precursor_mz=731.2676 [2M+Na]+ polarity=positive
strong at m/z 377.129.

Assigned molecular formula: C20H19FN2O3. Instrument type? Bruker timsTOF Pro 2. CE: 20/40/60 eV combined.
